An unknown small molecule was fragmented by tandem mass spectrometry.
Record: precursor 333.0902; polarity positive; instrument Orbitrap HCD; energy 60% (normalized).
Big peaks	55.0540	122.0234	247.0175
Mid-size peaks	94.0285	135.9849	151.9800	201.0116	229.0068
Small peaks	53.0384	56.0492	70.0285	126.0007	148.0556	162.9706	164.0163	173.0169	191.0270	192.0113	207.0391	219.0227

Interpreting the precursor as [M+H]+ gives M = 333.0902 - 1.0073, i.e. 332.0829 Da.
46 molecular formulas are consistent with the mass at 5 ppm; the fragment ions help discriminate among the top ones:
C16H16N2O4S -0.5 ppm, 99%
C11H17ClN6O2S +2.1 ppm, 84%
C9H16N8O2S2 -2.5 ppm, 92%
C10H17N6O3PS +2.6 ppm, 94%
C9H13FN8O3S +4.2 ppm, 99%
Coverage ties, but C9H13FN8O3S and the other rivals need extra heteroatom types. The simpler C16H16N2O4S is right (-0.5 ppm; RDBE 10).
My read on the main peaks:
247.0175 C11H7N2O3S+, loss of C5H10O
229.0068 C11H5N2O2S+, loss of C5H12O2
219.0227 C10H7N2O2S+, loss of C6H10O2
201.0116 C10H5N2OS+, loss of C6H12O3
151.9800 C6H2NO2S+, loss of C10H15NO2
135.9849 C6H2NOS+, loss of C10H15NO3
122.0234 C6H4NO2+, loss of C10H13NO2S
94.0285 C5H4NO+, loss of C11H13NO3S
55.0540 C4H7+, loss of C12H10N2O4S
Rough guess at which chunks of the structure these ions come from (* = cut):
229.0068 *C(=O)c1ccsc1NC(=O)c1ccnc(*)c1
219.0227 *Oc1cc(C(=O)Nc2sccc2*)ccn1
201.0116 *c1cc(C(=O)Nc2sccc2*)ccn1
151.9800 *C(=O)Nc1sccc1C(*)=O
The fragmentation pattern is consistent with COC(=O)c1ccsc1NC(=O)c1ccnc(OCC2CC2)c1, formula C16H16N2O4S.
